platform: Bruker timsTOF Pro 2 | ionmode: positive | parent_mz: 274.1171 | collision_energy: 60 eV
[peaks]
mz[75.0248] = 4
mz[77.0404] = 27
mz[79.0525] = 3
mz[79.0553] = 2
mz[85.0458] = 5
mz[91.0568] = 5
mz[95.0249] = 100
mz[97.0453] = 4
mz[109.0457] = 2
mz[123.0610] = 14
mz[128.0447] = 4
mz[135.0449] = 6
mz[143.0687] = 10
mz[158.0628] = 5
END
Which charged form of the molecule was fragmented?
[M+H-H2O]+
Monoisotopic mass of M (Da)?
291.1195
Elemental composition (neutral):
C12H16F3N3O2
Which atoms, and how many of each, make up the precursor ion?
C12H15F3N3O+
Structure, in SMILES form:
O=C(NCC1(O)CCCC(C(F)(F)F)C1)c1cc[nH]n1
